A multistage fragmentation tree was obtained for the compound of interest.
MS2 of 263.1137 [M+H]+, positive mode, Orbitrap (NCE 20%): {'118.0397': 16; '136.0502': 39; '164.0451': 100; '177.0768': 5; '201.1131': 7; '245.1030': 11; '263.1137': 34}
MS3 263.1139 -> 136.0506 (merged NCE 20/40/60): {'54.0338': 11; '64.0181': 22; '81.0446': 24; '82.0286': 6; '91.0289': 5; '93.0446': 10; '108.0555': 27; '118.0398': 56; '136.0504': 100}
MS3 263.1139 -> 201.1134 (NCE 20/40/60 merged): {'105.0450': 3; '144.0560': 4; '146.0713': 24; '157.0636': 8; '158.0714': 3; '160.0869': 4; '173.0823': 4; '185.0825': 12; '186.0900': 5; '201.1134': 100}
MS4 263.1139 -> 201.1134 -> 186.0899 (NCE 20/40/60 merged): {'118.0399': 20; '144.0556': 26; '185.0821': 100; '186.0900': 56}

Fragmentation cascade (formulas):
C12H15N4O3+ -(CH2O3)-> C11H13N4+ -(CH3)-> C10H10N4+
FORMULA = C12H14N4O3
NAME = 4-[methyl(7H-pyrrolo[2,3-d]pyrimidine-4-carbonyl)amino]butanoic acid
SMILES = CN(CCCC(=O)O)C(=O)c1ncnc2[nH]ccc12
